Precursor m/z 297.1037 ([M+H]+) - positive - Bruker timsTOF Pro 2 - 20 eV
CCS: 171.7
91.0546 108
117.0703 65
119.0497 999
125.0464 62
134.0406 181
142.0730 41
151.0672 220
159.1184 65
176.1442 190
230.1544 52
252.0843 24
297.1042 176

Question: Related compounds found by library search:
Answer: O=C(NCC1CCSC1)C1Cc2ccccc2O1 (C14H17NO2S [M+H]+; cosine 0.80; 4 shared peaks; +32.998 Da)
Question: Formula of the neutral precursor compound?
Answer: C17H13FN2O2
Question: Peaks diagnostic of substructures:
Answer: 91.0546 = benzyl/tropylium
Question: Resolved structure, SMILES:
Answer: N#Cc1ccc(CNC(=O)C2COc3ccccc32)c(F)c1
